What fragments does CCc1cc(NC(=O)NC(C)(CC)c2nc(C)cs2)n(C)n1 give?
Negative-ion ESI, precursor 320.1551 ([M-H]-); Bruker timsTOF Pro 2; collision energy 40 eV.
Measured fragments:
strong (>30%): 124.088 109.065
medium (5-30%): 122.072
Collision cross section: 186.8
